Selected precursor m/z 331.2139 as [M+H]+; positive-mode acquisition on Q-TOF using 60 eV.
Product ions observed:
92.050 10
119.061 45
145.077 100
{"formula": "C18H26N4O2", "name": "2,2,6,6-tetramethyl-N-({7-methylimidazo[1,2-a]pyridin-2-yl}methyl)morpholine-4-carboxamide", "smiles": "Cc1ccn2cc(CNC(=O)N3CC(C)(C)OC(C)(C)C3)nc2c1"}
